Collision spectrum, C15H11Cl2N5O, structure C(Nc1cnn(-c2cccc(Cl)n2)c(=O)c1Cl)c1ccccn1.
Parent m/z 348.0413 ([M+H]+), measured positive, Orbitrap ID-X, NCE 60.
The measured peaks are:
STRONG (>30%)	156.0555	155.0006	131.0602	130.0053	110.0598	93.0571
MEDIUM (5-30%)	276.0889	184.0507	137.0344	132.0443	112.0391	111.9946	107.0602	105.0445	92.0492	65.0383
